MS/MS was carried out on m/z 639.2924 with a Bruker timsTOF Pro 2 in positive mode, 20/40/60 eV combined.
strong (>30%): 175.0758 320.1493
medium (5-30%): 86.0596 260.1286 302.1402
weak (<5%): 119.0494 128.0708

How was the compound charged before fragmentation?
[2M+H]+
If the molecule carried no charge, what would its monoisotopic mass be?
319.1420
Formula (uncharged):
C17H21NO5
Annotated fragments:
320.1493 C17H22NO5+; 302.1402 C17H20NO4+; 260.1286 C15H18NO3+; 175.0758 C11H11O2+; 86.0596 C4H8NO+
In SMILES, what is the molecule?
O=C(O)CC1COCCN1C(=O)c1cccc(C2CCOC2)c1
